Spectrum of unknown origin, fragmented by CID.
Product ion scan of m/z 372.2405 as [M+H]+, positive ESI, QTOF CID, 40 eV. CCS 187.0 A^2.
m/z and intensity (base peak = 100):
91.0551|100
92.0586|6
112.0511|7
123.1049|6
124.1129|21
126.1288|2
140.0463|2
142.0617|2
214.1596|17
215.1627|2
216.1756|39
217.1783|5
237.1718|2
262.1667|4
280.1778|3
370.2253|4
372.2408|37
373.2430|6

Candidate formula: C20H29N5O2. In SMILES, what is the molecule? CCC1(CNC(=O)Cn2ncn(C)c2=O)CCN(Cc2ccccc2)CC1.
